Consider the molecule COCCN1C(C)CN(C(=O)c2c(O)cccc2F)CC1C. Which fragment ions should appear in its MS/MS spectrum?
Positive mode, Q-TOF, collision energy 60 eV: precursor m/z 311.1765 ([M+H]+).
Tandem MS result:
strong (>30%): 139.0199
medium (5-30%): 83.0294 84.0811 98.0966 102.0917 111.0245 116.1076
weak (<5%): 173.1652
CCS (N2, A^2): 171.9
